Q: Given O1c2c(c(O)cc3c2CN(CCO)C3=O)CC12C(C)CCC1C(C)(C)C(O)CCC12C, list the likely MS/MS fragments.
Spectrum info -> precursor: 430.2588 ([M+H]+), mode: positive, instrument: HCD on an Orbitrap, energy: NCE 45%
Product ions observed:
222.076=100 C11H12NO4+ | 260.092=37 C14H14NO4+ | 412.248=28 C25H34NO4+ | 262.107=13 C14H16NO4+ |
187.075=10 C12H11O2+ | 274.107=9 C15H16NO4+ | 204.066=8 C11H10NO3+ | 191.179=8 C14H23+ |
95.086=7 C7H11+ | 246.076=6 C13H12NO4+ | 234.076=6 C12H12NO4+ | 189.164=6 C14H21+ |
109.101=6 C8H13+ | 302.139=6 C17H20NO4+ | 288.123=4 C16H18NO4+ | 430.258=4 C25H36NO5+
